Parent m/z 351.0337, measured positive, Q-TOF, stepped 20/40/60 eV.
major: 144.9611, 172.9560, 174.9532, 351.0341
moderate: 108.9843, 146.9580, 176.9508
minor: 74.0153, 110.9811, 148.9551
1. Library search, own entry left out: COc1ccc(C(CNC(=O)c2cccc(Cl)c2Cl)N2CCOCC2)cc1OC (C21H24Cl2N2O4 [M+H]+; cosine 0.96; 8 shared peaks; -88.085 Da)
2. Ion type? [M+H]+
3. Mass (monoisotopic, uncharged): 350.0259
4. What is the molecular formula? C13H16Cl2N2O3S
5. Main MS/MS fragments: 172.9560 C7H3Cl2O+, 144.9611 C6H3Cl2+, 108.9843 C6H2Cl+
6. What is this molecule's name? 1-(2,3-dichlorobenzoyl)-4-methanesulfonyl-1,4-diazepane
7. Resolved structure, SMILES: c1ccc(C(=O)N2CCCN(S(C)(=O)=O)CC2)c(Cl)c1Cl
